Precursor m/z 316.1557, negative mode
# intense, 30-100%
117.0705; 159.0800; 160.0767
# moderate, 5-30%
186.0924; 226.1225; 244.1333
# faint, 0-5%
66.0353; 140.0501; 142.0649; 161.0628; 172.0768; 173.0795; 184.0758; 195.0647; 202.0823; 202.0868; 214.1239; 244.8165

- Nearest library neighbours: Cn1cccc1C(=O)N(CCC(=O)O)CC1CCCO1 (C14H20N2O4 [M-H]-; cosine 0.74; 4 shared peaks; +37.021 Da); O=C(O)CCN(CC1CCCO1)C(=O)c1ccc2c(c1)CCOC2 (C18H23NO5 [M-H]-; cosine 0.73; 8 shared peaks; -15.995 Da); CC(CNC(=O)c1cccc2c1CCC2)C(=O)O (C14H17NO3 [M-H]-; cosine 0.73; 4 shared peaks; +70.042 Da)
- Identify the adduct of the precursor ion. [M-H]-
- Neutral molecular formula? C18H23NO4
- Parent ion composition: C18H22NO4-
- Resolved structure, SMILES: O=C(O)CCN(CC1CCCO1)C(=O)c1ccc2c(c1)CCC2
- Instrument: Bruker timsTOF Pro 2
- CE: 60 eV
- Collision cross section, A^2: 184.7
